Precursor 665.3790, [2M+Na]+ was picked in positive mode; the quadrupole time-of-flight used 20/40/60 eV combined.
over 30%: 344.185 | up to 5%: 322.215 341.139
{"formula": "C19H23N5", "fragments": "344.185 C19H23N5Na+"}
